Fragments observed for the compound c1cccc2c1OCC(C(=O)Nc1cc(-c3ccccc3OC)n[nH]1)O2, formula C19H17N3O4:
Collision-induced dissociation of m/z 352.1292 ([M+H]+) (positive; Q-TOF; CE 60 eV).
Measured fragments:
102.047 22 [C8H6+]
130.042 11
135.045 14 [C8H7O2+]
146.062 8 [C9H8NO+]
175.075 35
190.099 12 [C10H12N3O+]
211.075 100
226.098 43 [C13H12N3O+]
CCS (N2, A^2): 186.7
